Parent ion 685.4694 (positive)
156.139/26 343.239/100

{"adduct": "[2M+H]+", "neutral_mass": "342.2307", "formula": "C21H30N2O2", "fragments": "343.239 C21H31N2O2+, 156.139 C9H18NO+", "smiles": "COCC1(C2CCC2)CN(C(=O)NC2CC(c3ccccc3C)C2)C1", "instrument": "Bruker timsTOF Pro 2", "collision_energy": "20/40/60 eV combined", "ccs": "277.6"}
